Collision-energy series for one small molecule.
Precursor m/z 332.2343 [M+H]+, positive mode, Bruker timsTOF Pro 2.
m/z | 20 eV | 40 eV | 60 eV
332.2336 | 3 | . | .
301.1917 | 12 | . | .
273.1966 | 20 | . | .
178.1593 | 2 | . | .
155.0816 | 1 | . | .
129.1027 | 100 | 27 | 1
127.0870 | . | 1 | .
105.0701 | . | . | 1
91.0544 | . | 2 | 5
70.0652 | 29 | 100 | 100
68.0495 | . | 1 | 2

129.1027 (C6H13N2O+) is most intense at low collision energy but is overtaken by 70.0652 (C4H8N+) at high collision energy.
fragments: 301.1917 C18H25N2O2+; 273.1966 C17H25N2O+; 129.1027 C6H13N2O+; 70.0652 C4H8N+
formula: C19H29N3O2
smiles: CNC(=O)C1CCCN1C(=O)NCC(Cc1ccccc1)C(C)C
